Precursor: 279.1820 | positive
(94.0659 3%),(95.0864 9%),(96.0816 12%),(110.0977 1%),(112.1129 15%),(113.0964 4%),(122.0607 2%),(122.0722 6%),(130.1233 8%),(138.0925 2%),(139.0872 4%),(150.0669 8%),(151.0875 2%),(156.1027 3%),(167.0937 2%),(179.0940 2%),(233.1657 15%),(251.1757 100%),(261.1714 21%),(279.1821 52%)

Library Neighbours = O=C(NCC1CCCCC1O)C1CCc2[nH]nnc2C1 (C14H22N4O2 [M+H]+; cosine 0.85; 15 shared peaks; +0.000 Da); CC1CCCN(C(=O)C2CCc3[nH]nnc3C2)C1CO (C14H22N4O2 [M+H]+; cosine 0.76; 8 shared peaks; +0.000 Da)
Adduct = [M+H]+
Candidate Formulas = C14H22N4O2 (+1.6 ppm), C11H23FN4O3 (-2.5 ppm), C13H27ClN2O2 (-5.0 ppm), C13H26O6 (+6.4 ppm); 7 CHNOPSFCl formulas within 10 ppm
Formula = C14H22N4O2
Smiles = CCC1(CO)CCCN1C(=O)C1CCc2[nH]nnc2C1
Instrument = Bruker timsTOF Pro 2
Collision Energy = 20 eV
Ccs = 167.5
